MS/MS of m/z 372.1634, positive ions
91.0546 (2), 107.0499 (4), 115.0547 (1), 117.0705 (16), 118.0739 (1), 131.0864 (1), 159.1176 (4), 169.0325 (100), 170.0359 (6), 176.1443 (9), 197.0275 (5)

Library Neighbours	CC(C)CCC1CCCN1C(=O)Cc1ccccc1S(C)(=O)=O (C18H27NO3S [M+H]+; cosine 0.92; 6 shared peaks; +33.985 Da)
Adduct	[M+H]+
Neutral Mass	371.1555
Formula	C21H25NO3S
Precursor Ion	C21H26NO3S+
Name	1-(2,5-dimethyl-3-phenylpyrrolidin-1-yl)-2-(2-methanesulfonylphenyl)ethan-1-one
Smiles	CC1CC(c2ccccc2)C(C)N1C(=O)Cc1ccccc1S(C)(=O)=O
Instrument	Bruker timsTOF Pro 2
Collision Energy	40 eV
Ccs	187.0
